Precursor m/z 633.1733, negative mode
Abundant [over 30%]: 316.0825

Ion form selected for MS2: [2M-H]-
Chemical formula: C16H15NO6
Calculated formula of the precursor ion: C32H29N2O12-
Instrument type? Bruker timsTOF Pro 2
Collision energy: 20 eV
Collision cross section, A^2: 248.9
